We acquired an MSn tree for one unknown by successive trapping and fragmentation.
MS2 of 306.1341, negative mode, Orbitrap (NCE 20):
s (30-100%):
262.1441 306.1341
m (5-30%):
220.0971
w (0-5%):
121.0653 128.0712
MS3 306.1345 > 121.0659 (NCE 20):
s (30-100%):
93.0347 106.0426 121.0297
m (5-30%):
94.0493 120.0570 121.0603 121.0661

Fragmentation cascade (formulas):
C16H20NO5- -(C8H11NO4)-> C8H9O-
PRECURSOR_TYPE: [M-H]-. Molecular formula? C16H21NO5. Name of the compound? 3-methoxy-4-{2-[(2-methyloxolan-2-yl)formamido]ethyl}benzoic acid. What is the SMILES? c1cc(CCNC(=O)C2(C)CCCO2)c(OC)cc1C(=O)O.
